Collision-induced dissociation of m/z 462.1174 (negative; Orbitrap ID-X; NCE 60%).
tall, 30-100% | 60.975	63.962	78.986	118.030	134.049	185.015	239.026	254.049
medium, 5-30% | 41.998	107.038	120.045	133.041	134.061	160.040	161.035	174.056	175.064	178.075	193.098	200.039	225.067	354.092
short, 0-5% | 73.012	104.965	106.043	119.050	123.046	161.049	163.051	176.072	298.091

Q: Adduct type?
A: [M-H]-
Q: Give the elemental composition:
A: C21H25N3O5S2
Q: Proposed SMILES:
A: COc1ccc(N(C(C)C(=O)NN=Cc2ccc(OC3CSC3)cc2)S(C)(=O)=O)cc1
Q: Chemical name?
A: N-(4-methoxyphenyl)-N-(1-methyl-2-oxo-2-{2-[4-(3-thietanyloxy)benzylidene]hydrazino}ethyl)methanesulfonamide
